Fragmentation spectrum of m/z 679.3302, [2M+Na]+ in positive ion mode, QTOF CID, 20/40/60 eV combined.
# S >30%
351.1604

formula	C18H21FN4O
